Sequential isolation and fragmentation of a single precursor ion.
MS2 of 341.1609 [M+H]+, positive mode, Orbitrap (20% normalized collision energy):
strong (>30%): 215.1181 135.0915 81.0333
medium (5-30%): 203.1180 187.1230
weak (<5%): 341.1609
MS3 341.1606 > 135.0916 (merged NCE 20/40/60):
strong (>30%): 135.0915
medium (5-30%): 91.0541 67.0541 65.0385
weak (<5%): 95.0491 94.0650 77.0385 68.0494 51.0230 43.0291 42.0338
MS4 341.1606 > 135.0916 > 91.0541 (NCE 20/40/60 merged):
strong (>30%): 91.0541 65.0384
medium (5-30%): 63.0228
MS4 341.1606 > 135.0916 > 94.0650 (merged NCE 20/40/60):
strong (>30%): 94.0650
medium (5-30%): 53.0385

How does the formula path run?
C18H21N4O3+ -(C10H10N2O3)-> C8H11N2+ -(CH4N2)-> C7H7+
C18H21N4O3+ -(C10H10N2O3)-> C8H11N2+ -(C2H3N)-> C6H8N+
Determine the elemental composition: C18H20N4O3. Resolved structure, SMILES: c1(C)cc(C(=O)N(Cc2cc(C3CC3)n(C)n2)Cc2ccco2)no1.
